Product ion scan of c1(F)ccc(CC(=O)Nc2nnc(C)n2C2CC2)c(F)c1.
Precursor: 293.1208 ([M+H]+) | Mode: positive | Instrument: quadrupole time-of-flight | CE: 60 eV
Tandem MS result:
82.0401:3 C3H4N3+ | 97.0518:3 | 98.0590:10 | 99.0668:11 C3H7N4+ | 101.0206:11 | 107.0299:9 | 127.0361:100 C7H5F2+ | 139.0983:7 C6H11N4+
CCS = 160.5
